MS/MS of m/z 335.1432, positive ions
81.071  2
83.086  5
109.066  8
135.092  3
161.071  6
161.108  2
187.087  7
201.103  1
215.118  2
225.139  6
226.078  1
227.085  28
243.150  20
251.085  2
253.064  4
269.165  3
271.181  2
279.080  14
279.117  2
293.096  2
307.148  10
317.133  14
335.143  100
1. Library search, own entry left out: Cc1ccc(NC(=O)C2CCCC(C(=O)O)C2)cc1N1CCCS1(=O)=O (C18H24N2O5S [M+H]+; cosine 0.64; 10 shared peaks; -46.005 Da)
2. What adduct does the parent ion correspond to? [M+H]+
3. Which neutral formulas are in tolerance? C17H22N2O3S (+2.4 ppm), C14H21ClF2N4O (-3.8 ppm), C16H25Cl2FN2 (-5.9 ppm), C10H22F3N4O3P (-6.7 ppm); 63 CHNOPSFCl formulas within 10 ppm
4. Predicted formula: C17H22N2O3S
5. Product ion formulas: 317.133 C17H21N2O2S+; 243.150 C15H19N2O+; 227.085 C10H15N2O2S+
6. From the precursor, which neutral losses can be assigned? H2O (water) to 317.133
7. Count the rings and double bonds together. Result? 8
8. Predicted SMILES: N(C(=O)C1(C)CC(=C)C1)c1ccc(C)c(N2CCCS2(=O)=O)c1
9. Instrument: Bruker timsTOF Pro 2
10. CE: 20 eV
11. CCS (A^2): 182.3
